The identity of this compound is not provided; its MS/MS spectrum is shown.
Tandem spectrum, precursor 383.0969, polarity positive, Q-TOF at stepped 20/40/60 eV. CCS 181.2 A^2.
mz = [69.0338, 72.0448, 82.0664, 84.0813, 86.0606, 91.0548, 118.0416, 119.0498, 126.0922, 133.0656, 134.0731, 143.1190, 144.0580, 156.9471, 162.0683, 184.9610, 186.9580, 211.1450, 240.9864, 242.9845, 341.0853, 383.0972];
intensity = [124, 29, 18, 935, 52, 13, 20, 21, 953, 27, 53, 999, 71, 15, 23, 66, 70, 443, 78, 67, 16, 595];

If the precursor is [M+H]+, then M = 383.0969 - 1.0073 = 382.0896 Da.
The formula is C17H23BrN2O3 (+1.1 ppm, RDBE 7).
Identify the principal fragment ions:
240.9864 C10H10BrO2+, loss of C7H14N2O
211.1450 C11H19N2O2+, loss of C6H5BrO
144.0580 C10H8O+, loss of C7H16BrN2O2
143.1190 C7H15N2O+, loss of C10H9BrO2
126.0922 C7H12NO+, loss of C10H12BrNO2
84.0813 C5H10N+, loss of C12H14BrNO3; tetrahydropyridinium (piperidine type)
69.0338 C4H5O+, loss of C13H19BrN2O2
Which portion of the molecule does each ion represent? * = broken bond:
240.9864 *C(=O)CCCOc1ccc(Br)cc1
211.1450 *CCCC(=O)NC1CCN(C(C)=O)CC1
143.1190 *NC1CCN(C(C)=O)CC1
126.0922 *C1CCN(C(C)=O)CC1
Solution: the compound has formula C17H23BrN2O3 and SMILES CC(=O)N1CCC(NC(=O)CCCOc2ccc(Br)cc2)CC1.
